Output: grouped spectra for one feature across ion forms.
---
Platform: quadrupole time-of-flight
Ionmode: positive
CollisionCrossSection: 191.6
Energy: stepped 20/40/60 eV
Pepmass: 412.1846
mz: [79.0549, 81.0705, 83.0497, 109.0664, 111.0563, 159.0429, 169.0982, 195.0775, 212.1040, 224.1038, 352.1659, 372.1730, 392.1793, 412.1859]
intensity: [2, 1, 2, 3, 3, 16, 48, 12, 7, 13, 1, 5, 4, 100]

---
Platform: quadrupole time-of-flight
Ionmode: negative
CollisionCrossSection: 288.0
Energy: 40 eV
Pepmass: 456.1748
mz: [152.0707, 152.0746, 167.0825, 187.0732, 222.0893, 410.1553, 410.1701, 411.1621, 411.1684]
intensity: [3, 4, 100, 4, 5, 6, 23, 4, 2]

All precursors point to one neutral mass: 411.1773 from 412.1846 as [M+H]+; 411.1766 from 456.1748 as [M+HCOO]-.
Elemental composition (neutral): C20H24F3N3O3
Label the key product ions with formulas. from the [M+H]+ precursor, 392.1793 C20H24F2N3O3+, 372.1730 C20H23FN3O3+, 224.1038 C10H14N3O3+, 212.1040 C9H14N3O3+, 195.0775 C9H11N2O3+
Candidate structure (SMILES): CC(C)(CNC(=O)Nc1cc(C2CCOCC2)on1)c1ccc(C(F)(F)F)cc1
